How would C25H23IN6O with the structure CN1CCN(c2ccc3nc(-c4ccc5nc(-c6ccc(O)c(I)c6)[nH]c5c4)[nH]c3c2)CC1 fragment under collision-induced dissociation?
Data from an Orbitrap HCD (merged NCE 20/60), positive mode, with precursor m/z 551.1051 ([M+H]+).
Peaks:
- +++ (above 30% of base peak): 58.0650 [C3H8N+] / 70.0649 [C4H8N+] / 72.0806 [C4H10N+] / 98.0962 / 337.1332 / 339.1491 / 396.2074 [C24H24N6+] / 551.1055 [C25H24IN6O+]
- ++ (5-30%): 106.0649 / 131.0602 / 133.0759
